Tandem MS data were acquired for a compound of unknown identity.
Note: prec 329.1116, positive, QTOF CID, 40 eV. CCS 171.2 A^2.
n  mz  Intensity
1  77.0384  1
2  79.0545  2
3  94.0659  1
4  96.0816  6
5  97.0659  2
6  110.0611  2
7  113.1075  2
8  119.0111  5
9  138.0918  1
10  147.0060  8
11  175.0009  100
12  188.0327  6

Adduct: [M+H]+
Formula: C15H15F3N2O3
Groups: amide; phenol; benzene ring; aryl fluoride
Smiles: c1(F)cc(C(=O)NCCCc2c(C)noc2C)c(F)c(O)c1F
